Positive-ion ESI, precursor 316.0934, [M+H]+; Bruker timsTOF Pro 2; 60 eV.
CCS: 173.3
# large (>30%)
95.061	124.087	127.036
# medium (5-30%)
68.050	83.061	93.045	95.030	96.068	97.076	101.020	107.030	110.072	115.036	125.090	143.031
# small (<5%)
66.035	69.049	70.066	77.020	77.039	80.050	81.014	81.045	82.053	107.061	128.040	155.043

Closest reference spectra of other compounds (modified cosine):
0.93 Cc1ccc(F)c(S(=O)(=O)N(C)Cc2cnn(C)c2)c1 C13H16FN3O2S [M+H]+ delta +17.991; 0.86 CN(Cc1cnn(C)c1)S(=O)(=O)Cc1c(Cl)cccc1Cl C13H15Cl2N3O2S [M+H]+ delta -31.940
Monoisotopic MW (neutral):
315.0853
Which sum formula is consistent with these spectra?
C13H15F2N3O2S
Fragment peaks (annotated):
127.036 C7H5F2+, 124.087 C6H10N3+, 107.030 C7H4F+, 95.061 C5H7N2+, 83.061 C4H7N2+
Write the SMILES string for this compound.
Cc1cc(F)c(S(=O)(=O)N(C)Cc2cnn(C)c2)cc1F
